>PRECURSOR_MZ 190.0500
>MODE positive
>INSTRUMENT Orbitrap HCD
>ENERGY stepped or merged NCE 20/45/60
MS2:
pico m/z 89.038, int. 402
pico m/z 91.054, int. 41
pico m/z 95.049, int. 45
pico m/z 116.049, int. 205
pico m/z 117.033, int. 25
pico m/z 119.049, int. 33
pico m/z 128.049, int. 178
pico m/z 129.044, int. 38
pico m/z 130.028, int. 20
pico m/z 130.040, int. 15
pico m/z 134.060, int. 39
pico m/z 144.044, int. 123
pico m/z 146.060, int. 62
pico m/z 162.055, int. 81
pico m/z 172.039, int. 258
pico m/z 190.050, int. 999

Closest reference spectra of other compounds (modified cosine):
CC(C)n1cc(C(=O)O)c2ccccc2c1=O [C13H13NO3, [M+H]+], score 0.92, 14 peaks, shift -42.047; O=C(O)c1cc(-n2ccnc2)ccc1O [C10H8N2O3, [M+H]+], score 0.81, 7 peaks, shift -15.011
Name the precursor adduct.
[M+H]+
Composition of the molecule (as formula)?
C10H7NO3
Which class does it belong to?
Organoheterocyclic compounds > Isoquinolines and derivatives
Can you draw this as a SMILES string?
O=C(O)c1c[nH]c(=O)c2ccccc12
